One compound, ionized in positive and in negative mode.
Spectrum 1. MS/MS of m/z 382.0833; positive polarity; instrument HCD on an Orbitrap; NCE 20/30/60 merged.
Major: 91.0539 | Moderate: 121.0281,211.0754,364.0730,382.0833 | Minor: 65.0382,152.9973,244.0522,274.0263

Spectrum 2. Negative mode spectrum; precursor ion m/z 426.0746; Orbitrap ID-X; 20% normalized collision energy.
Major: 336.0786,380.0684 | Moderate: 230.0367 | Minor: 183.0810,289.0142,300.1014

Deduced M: 381.0760 from 382.0833 as [M+H]+; 381.0764 from 426.0746 as [M+HCOO]-.
Question: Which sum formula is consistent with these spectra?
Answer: C21H16ClNO4
Question: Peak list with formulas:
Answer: from the [M+HCOO]- precursor, 380.0684 C21H15ClNO4-; 336.0786 C20H15ClNO2-; 230.0367 C13H9ClNO-
Question: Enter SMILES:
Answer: O=C(Nc1ccc(Cl)c(C(=O)O)c1)c1ccc(OCc2ccccc2)cc1
